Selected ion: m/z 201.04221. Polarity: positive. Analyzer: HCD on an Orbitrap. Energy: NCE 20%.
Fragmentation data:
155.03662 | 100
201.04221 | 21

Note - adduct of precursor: [M+H]+
Formula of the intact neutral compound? C8H9ClN2O2
Major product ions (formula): 155.03662 C7H8ClN2+
Structure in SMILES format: CN(CC(=O)O)c1ccc(Cl)cn1
